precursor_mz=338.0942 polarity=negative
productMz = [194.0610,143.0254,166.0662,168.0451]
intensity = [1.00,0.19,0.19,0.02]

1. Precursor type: [M-H]-
2. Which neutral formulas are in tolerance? C16H16F3N3S (-0.7 ppm), C21H13N3O2 (+2.1 ppm), C14H10FN9O (+6.6 ppm), C10H13N9O5 (-7.3 ppm), C7H20Cl2FN7O3 (+7.7 ppm); 75 CHNOPSFCl formulas within 10 ppm
3. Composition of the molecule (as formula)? C21H13N3O2
4. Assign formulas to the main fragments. 194.0610 C13H8NO-, 166.0662 C12H8N-, 143.0254 C8H3N2O-
5. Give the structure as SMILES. N#Cc1ccccc1NC(=O)c1cc(-c2ccco2)nc2ccccc12
6. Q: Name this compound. N-(2-cyanophenyl)-2-(furan-2-yl)quinoline-4-carboxamide
7. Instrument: Bruker timsTOF Pro 2
8. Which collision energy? 40 eV
9. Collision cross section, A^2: 181.7
